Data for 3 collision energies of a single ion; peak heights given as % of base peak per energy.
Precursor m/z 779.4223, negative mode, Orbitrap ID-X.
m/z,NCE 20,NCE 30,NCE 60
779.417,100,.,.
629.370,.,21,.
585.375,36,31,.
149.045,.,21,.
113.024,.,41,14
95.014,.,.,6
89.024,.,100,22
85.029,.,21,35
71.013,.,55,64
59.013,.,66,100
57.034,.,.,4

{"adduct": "[M-H]-", "formula": "C41H64O14", "smiles": "CC1(C)CCC2(C(=O)O)CCC3(C)C(=CCC4C5(C)CCC(OC6OC(C(=O)O)C(OC7OCC(O)C(O)C7O)C(O)C6O)C(C)(C)C5CCC43C)C2C1O"}
